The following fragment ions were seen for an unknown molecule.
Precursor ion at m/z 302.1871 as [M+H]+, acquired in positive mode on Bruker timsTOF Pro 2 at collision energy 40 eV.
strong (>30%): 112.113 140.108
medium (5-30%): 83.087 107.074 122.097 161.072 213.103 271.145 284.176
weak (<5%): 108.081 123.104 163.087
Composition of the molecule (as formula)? C17H23N3O2. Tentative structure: CC1CC(C(=O)Nc2ccc3c(c2)NC(=O)CC3)CCN1C. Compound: (2S,4S)-1,2-dimethyl-N-(2-oxo-1,2,3,4-tetrahydroquinolin-7-yl)piperidine-4-carboxamide.
